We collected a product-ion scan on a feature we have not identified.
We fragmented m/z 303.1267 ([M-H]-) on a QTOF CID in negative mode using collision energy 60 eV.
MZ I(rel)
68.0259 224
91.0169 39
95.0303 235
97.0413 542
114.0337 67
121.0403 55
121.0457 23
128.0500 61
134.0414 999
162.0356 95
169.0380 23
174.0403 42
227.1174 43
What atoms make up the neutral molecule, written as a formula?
C15H17FN4O2
Output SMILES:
O=C(Cn1ccnn1)NC1(c2cccc(F)c2)CCOCC1
